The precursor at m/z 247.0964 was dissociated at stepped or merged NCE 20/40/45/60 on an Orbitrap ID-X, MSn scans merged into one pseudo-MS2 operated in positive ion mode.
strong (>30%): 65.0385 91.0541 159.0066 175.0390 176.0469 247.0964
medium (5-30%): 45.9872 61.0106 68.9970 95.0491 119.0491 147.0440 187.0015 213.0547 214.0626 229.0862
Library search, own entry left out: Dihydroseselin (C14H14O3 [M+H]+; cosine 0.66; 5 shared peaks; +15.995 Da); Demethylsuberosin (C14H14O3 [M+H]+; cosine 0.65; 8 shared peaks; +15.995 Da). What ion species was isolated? [M+H]+. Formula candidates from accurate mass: C14H14O4 (-0.3 ppm), C9H15ClN4O2 (+3.1 ppm), C9H17F3O2S (-4.1 ppm), C11H15FO5 (-5.0 ppm); 9 CHNOPSFCl formulas within 5 ppm. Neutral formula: C14H14O4. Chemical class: Coumarins and derivatives / Furanocoumarins. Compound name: Marmesin. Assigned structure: CC(C)(O)C1Cc2cc3ccc(=O)oc3cc2O1. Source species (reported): Angelica gigas, Angelica decursiva, Angelica dahurica, Halosciastrum melanotilingia, among others.
